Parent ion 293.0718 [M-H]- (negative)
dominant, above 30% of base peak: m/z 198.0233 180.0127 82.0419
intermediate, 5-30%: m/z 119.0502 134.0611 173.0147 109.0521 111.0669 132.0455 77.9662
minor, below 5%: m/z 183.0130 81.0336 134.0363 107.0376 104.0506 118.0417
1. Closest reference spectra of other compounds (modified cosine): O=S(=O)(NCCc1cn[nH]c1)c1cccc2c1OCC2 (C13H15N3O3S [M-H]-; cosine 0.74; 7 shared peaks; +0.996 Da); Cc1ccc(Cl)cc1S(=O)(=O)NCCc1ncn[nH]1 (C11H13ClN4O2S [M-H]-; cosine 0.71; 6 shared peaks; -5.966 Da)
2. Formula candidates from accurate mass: C12H14N4O3S (+1.4 ppm), C9H13ClF2N6O (-5.7 ppm), C11H17Cl2FN4 (-8.0 ppm); 49 CHNOPSFCl formulas within 10 ppm
3. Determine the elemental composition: C12H14N4O3S
4. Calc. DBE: 8
5. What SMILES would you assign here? O=S(=O)(NCCc1ncn[nH]1)c1cccc2c1OCC2
6. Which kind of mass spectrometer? Bruker timsTOF Pro 2
7. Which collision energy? 40 eV
8. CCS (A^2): 158.9
